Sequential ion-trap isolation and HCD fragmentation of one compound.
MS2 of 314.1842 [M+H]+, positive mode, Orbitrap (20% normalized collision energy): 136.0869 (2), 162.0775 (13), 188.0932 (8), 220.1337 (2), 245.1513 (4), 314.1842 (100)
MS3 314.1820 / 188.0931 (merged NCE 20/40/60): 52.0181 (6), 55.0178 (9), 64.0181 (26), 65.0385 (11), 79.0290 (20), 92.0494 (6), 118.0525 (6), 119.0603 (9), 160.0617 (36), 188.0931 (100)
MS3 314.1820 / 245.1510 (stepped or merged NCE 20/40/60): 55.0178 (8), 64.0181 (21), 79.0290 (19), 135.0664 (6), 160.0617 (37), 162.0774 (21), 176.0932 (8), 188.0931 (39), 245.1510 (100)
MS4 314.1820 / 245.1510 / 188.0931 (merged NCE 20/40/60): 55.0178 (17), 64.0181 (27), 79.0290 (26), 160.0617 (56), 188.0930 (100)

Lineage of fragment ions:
C14H20N9+, minus C5H10N4 gives C9H10N5+
C14H20N9+, minus C2H3N3 gives C12H17N6+, minus C3H7N gives C9H10N5+
1. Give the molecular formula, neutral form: C14H19N9
2. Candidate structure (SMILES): Cc1nnc2ccc(N3CC(N(C)CCn4ccnn4)C3)nn12
